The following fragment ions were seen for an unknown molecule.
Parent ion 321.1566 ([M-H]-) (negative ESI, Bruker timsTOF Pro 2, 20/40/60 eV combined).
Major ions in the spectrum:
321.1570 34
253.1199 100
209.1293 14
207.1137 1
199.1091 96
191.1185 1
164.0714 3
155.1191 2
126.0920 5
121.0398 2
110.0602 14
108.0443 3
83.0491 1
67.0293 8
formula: C15H22N4O4
smiles: CN(C)C(=O)C1CCC(C(=O)O)N(C(=O)CCn2cccn2)C1
